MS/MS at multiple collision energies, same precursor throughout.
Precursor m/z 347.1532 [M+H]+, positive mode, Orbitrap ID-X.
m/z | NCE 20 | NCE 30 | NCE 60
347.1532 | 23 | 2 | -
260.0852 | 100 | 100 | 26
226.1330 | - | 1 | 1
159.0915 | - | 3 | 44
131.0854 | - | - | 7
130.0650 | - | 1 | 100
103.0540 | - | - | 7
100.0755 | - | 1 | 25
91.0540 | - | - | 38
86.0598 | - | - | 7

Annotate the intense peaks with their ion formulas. 260.0852 C13H14N3OS+; 100.0755 C5H10NO+; 91.0540 C7H7+
Write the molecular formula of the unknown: C17H22N4O2S
2D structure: Cn1c(CCc2ccccc2)nnc1SCC(=O)N1CCOCC1
